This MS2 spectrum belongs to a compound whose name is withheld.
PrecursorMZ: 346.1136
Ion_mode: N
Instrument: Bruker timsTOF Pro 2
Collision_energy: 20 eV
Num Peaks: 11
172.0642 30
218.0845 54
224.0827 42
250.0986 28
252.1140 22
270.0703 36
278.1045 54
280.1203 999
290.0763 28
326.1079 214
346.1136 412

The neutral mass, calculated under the [M-H]- assumption, is 346.1136 + 1.0073 = 347.1209 Da.
70 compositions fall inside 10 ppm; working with C16H18FN5OS (-2.1 ppm; RDBE 10).
Major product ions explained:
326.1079 C16H16N5OS-, loss of hydrogen fluoride (FH)
280.1203 C15H14N5O-, loss of CH3FS
278.1045 C15H12N5O-, loss of CH5FS
218.0845 C10H9FN5-, loss of C6H8OS
Annotation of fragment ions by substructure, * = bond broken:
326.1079 *c1ccc(-n2nnnc2C2CC2)cc1NC(=O)C1(SC)CCC1
280.1203 *c1ccc(-n2nnnc2C2CC2)cc1NC(=O)C1(*)CCC1
278.1045 *c1ccc(-n2nnnc2C2CC2)cc1NC(=O)C1(*)CCC1
218.0845 *Nc1cc(-n2nnnc2C2CC2)ccc1F
Identification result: N-[5-(5-cyclopropyl-1H-1,2,3,4-tetrazol-1-yl)-2-fluorophenyl]-1-(methylsulfanyl)cyclobutane-1-carboxamide (C16H18FN5OS) with SMILES CSC1(C(=O)Nc2cc(-n3nnnc3C3CC3)ccc2F)CCC1.
